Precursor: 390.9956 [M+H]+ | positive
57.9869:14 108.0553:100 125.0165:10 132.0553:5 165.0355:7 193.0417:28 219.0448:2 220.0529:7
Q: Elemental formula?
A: C14H11BrN6OS
Q: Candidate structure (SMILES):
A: Cc1cc(-c2nnc3sc(COc4ccc(Br)cc4)nn23)n[nH]1
Q: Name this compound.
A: 6-[(4-bromophenoxy)methyl]-3-(3-methyl-1H-pyrazol-5-yl)[1,2,4]triazolo[3,4-b][1,3,4]thiadiazole
Q: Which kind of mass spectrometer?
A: Orbitrap ID-X
Q: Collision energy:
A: NCE 60
